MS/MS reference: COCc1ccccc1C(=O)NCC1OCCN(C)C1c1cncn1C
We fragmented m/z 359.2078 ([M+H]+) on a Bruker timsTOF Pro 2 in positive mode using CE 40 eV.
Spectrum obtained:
# mass/charge | Int. | Annotation
83.0611 | 6 | C4H7N2+
91.0547 | 7 | C7H7+
95.0610 | 7 | C5H7N2+
96.0450 | 7 | C5H6NO+
109.0769 | 14 | C6H9N2+
112.0765 | 91 | C6H10NO+
119.0505 | 17 | C8H7O+
125.0717 | 83 | C6H9N2O+
134.0608 | 11 | C8H8NO+
137.0717 | 22 | C7H9N2O+
146.0609 | 11 | C9H8NO+
149.0609 | 100 | C9H9O2+
153.1033 | 5 | C8H13N2O+
182.1300 | 18 | C9H16N3O+
194.1298 | 8 | C10H16N3O+
270.1247 | 9 | C15H16N3O2+
302.1510 | 6 | C16H20N3O3+
CCS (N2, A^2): 183.3
